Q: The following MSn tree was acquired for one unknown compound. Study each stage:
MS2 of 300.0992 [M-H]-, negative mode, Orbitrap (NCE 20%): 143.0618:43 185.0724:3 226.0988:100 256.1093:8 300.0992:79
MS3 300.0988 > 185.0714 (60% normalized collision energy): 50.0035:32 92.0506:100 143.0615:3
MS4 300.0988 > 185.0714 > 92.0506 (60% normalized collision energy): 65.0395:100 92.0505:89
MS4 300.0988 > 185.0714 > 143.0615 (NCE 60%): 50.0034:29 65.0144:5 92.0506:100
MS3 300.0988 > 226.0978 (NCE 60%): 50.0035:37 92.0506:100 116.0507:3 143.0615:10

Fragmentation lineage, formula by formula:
C15H14N3O4- -(C2H2O3)-> C13H12N3O-
Formula: C15H15N3O4
Smiles: O=C(NC1(C(=O)O)CCOC1)c1ccn(-c2ccccc2)n1
